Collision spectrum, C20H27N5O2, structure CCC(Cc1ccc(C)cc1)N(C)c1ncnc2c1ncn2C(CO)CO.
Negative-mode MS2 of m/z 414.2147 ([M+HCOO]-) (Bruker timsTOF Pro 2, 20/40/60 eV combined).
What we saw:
peaks = [(414.2197, 3), (368.2108, 16, "C20H26N5O2-"), (294.1728, 100, "C17H20N5-"), (174.0806, 16), (148.0621, 32)]
